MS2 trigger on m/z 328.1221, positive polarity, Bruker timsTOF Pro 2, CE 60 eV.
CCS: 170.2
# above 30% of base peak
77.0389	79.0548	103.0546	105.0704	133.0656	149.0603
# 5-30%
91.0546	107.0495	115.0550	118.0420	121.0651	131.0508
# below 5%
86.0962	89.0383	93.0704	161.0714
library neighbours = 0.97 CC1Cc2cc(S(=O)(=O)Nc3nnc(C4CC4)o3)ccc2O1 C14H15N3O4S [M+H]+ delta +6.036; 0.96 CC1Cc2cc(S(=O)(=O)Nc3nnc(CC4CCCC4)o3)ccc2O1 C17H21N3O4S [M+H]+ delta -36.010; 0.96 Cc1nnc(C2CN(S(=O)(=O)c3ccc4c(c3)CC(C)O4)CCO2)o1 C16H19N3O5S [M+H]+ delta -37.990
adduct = [M+H]+
formula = C15H21NO5S
precursor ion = C15H22NO5S+
fragments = 133.0656 C9H9O+, 79.0548 C6H7+, 77.0389 C6H5+
diagnostic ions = 91.0546 = benzyl/tropylium; 77.0389 = phenyl
groups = carboxylic acid, sulfonamide, benzene ring
smiles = CCC(C)N(CC(=O)O)S(=O)(=O)c1ccc2c(c1)CC(C)O2
name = 2-[N-(butan-2-yl)-2-methyl-2,3-dihydro-1-benzofuran-5-sulfonamido]acetic acid
